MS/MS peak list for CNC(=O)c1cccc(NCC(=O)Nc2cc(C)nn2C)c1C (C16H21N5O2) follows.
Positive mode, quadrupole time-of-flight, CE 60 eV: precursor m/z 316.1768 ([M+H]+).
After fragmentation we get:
mz,Abund,Annotation
77.040,0.07,C6H5+
91.055,0.40,C7H7+
93.071,0.05,C7H9+
95.061,0.23,C5H7N2+
96.056,0.06,C4H6N3+
97.064,0.36,
103.055,0.04,C8H7+
106.066,0.07,C7H8N+
110.072,0.05,C5H8N3+
111.080,0.06,
112.088,1.00,C5H10N3+
117.058,0.12,C8H7N+
118.066,0.50,C8H8N+
120.081,0.62,C8H10N+
124.088,0.11,C6H10N3+
146.061,0.05,C9H8NO+
148.076,0.07,C9H10NO+
161.072,0.05,C9H9N2O+
162.080,0.08,
177.103,0.05,C10H13N2O+
